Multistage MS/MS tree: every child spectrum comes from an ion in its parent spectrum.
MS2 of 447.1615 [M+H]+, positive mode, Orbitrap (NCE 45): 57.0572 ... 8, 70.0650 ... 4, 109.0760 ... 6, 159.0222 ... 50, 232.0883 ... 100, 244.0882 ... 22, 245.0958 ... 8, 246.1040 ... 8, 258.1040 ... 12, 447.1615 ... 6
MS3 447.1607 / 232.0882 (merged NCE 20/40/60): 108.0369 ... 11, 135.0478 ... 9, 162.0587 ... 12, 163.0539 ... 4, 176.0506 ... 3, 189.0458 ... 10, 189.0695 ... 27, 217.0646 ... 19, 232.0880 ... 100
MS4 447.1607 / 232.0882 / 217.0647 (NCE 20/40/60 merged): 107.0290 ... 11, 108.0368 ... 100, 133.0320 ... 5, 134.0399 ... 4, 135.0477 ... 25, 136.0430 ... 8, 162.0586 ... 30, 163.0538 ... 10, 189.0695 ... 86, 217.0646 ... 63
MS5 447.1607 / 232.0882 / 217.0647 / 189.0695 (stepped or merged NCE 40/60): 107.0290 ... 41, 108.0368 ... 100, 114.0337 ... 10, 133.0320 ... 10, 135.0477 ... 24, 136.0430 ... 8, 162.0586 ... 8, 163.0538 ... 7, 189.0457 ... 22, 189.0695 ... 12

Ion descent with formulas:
C20H24FN6O3S+, minus C8H13N3O2S gives C12H11FN3O+, minus CH3 gives C11H8FN3O+, minus CO gives C10H8FN3+
formula: C20H23FN6O3S
smiles: COc1ccc(-c2ncnc(N3CC(N(C)S(=O)(=O)c4c(C)n[nH]c4C)C3)c2F)cc1
